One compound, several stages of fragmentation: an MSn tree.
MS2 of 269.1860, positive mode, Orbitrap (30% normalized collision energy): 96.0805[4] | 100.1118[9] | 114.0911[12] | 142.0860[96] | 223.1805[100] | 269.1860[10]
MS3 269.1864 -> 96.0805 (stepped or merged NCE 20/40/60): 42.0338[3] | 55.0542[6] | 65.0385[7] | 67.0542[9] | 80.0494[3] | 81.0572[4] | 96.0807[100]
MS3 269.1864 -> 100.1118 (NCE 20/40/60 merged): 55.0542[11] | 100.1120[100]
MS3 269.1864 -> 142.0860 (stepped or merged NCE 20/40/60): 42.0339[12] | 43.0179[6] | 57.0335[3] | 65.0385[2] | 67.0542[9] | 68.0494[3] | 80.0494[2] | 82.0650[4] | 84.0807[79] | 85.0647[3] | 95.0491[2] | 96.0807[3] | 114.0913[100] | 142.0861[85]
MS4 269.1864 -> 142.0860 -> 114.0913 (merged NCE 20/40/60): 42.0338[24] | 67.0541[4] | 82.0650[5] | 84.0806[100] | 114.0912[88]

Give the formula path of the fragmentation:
C14H25N2O3+ -(C8H15NO3)-> C6H10N+
C14H25N2O3+ -(C8H11NO3)-> C6H14N+
C14H25N2O3+ -(C7H13NO)-> C7H12NO2+ -(CO)-> C6H12NO+
adduct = [M+H]+
formula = C14H24N2O3
smiles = CC1CCN(C(=O)CN2CCCC2(C)C(=O)O)CC1
